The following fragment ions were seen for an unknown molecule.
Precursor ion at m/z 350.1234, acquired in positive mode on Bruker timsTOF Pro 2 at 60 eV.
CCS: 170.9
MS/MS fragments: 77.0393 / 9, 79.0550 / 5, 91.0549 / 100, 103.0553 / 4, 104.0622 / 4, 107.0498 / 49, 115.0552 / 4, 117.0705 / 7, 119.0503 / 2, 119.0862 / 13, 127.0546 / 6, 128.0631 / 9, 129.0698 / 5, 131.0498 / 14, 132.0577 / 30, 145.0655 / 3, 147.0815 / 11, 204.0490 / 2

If [M+H]+ is correct, the neutral compound is 350.1234 - 1.0073 = 349.1161 Da.
Taking C16H14F3N5O from the 78 candidates at 10 ppm (+3.1 ppm error, RDBE 11).
Annotated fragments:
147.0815 C10H11O+, loss of C6H4F3N5
131.0498 C9H7O+, loss of C7H8F3N5
129.0698 C10H9+, loss of C6H6F3N5O
127.0546 C10H7+, loss of C6H8F3N5O
107.0498 C7H7O+, loss of C9H8F3N5
Interpreted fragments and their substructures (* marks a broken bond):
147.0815 *CC1CCOc2ccccc21
131.0498 *C1CCOc2ccccc21
107.0498 *COc1ccccc1*
Conclusion: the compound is c12ccccc1OCCC2CNc1cc(C(F)(F)F)nc2ncnn12, formula C16H14F3N5O.
